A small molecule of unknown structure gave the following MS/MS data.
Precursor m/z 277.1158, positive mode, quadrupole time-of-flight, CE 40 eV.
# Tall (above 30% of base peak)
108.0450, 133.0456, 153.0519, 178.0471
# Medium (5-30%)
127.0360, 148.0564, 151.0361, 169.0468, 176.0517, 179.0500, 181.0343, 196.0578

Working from [M+H]+: M = 277.1158 - 1.0073 = 276.1085 Da.
10 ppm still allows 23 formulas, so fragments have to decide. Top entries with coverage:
C12H15F3N2O2 -0.1 ppm, 52%
C15H14F2N2O +4.0 ppm, 98%
C9H16N4O6 +5.6 ppm, 53%
C8H11F3N8 +9.6 ppm, 66%
In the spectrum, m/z 181.0343 is attributed to C9H5F2NO+ from C15H14F2N2O, which C8H11F3N8 cannot reproduce.
Fragments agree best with C15H14F2N2O, which has 9 rings plus double bonds and a +4.0 ppm error.
Interpreting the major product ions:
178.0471 C10H6F2N+, loss of C5H9NO
153.0519 C9H7F2+, loss of C6H8N2O
151.0361 C9H5F2+, loss of C6H10N2O
127.0360 C7H5F2+, loss of C8H10N2O
108.0450 C6H6NO+, loss of C9H9F2N
Rough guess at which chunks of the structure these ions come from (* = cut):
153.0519 *CCc1c(F)ccc(F)c1C*
151.0361 *CCc1c(F)ccc(F)c1C*
108.0450 *C(=O)c1cc[nH]c1C
Final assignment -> 5,8-difluoro-2-(2-methyl-1H-pyrrole-3-carbonyl)-1,2,3,4-tetrahydroisoquinoline, C15H14F2N2O, Cc1[nH]ccc1C(=O)N1CCc2c(F)ccc(F)c2C1
